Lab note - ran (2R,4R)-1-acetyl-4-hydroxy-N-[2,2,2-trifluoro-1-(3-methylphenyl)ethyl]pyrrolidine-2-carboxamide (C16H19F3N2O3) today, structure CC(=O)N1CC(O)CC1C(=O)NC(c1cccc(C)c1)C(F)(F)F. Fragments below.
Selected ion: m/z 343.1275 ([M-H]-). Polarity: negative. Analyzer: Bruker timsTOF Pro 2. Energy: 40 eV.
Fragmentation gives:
131.0501	999	C9H7O-
156.0446	306
170.0969	274	C12H12N-
176.0518	381	C10H7FNO-
197.1082	764	C13H13N2-
200.0597	810
202.0675	396	C12H9FNO-
213.1030	165	C13H13N2O-
223.0874	534
241.0995	858
261.1048	162	C14H14FN2O2-
301.1187	317	C14H16F3N2O2-
